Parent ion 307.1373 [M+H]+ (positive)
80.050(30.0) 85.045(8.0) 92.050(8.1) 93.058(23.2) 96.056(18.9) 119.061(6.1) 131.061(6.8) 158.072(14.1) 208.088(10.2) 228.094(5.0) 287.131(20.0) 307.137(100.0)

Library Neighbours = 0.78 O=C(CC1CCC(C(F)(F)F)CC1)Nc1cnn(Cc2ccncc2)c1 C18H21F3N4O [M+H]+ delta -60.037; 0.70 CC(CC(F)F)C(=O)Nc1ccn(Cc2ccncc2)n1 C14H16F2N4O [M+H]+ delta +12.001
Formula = C15H16F2N4O
Fragments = 287.131 C15H16FN4O+, 96.056 C4H6N3+, 80.050 C5H6N+
Neutral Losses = FH (hydrogen fluoride) to 287.131
Smiles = O=C(Nc1cnn(Cc2ccncc2)c1)C1CCC(F)(F)C1
Name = 3,3-difluoro-N-{1-[(pyridin-4-yl)methyl]-1H-pyrazol-4-yl}cyclopentane-1-carboxamide
Instrument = Bruker timsTOF Pro 2
Collision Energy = stepped 20/40/60 eV
Ccs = 183.1
